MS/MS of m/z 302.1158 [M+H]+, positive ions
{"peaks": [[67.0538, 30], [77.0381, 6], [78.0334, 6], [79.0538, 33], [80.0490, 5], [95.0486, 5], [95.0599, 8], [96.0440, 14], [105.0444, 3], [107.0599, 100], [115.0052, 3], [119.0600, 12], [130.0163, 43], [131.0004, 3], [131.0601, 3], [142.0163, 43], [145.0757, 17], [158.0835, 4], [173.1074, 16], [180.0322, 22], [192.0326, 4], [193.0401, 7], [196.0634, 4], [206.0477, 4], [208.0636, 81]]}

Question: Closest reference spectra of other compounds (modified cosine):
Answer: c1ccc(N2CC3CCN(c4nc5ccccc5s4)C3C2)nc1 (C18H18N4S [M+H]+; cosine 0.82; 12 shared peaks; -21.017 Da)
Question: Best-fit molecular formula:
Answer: C15H16ClN5
Question: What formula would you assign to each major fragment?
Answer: 208.0636 C10H11ClN3+, 142.0163 C5H5ClN3+, 107.0599 C6H7N2+
Question: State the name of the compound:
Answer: 5-chloro-2-[5-(pyridin-2-yl)-octahydropyrrolo[3,4-b]pyrrol-1-yl]pyrimidine
Question: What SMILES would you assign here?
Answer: Clc1cnc(N2CCC3CN(c4ccccn4)CC32)nc1
Question: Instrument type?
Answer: Orbitrap ID-X
Question: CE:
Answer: NCE 60%
